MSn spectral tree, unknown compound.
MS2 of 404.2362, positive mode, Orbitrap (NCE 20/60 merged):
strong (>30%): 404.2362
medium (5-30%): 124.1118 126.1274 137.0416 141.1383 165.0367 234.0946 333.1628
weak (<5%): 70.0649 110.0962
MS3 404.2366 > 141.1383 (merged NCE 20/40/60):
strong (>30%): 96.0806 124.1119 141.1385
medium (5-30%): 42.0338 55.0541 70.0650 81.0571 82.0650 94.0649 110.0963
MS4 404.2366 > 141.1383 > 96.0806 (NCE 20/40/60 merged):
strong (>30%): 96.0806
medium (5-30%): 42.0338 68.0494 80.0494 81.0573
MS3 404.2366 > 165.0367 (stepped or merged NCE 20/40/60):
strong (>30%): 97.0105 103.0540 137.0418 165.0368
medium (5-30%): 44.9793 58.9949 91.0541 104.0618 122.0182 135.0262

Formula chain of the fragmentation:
C22H34N3O2S+ -(C14H17NO2S)-> C8H17N2+ -(C2H7N)-> C6H10N+
C22H34N3O2S+ -(C13H25N3O)-> C9H9OS+
Question: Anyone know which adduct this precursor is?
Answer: [M+H]+
Question: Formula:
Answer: C22H33N3O2S
Question: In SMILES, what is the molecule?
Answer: CN1CCC(CCNC(=O)C2CCc3sc(C(=O)N4CCCC4)cc3C2)CC1
